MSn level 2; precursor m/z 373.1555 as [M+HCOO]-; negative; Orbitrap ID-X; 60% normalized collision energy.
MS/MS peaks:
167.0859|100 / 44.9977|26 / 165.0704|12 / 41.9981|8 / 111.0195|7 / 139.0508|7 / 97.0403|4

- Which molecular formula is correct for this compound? C19H21FN2O2
- Compound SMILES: CC(NC(=O)C(c1ccccc1)c1ccccc1)C(=O)NCCF
